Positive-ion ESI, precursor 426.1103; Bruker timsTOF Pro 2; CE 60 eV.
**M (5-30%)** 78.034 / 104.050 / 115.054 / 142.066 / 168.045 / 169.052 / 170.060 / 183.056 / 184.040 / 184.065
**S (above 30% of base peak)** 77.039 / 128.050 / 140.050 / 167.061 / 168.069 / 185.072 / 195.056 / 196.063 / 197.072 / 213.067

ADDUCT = [M+H]+
FORMULA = C19H18F3N3O3S
FRAGMENTS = 196.063 C12H8N2O+, 77.039 C6H5+
SMILES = CC1(C)C(C(F)(F)F)CCN1S(=O)(=O)c1cnc2onc(-c3ccccc3)c2c1
NAME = 2,2-dimethyl-1-({3-phenyl-[1,2]oxazolo[5,4-b]pyridin-5-yl}sulfonyl)-3-(trifluoromethyl)pyrrolidine
